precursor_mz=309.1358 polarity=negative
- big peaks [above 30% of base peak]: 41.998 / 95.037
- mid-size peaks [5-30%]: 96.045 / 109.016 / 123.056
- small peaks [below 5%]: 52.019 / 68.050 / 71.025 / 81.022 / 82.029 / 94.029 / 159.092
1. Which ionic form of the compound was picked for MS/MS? [M-H]-
2. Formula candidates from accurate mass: C17H18N4O2 (+0.3 ppm), C14H27FO2S2 (-1.9 ppm), C12H19ClN8 (+3.1 ppm); 16 CHNOPSFCl formulas within 5 ppm
3. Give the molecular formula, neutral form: C17H18N4O2
4. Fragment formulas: 82.029 C4H4NO-; 41.998 CNO-
5. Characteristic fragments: 41.998 = cyanate
6. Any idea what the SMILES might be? Cc1ccc(=O)n(CC(=O)NCCc2c[nH]c3ccccc23)n1
7. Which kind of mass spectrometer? Orbitrap ID-X
8. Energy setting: NCE 60%
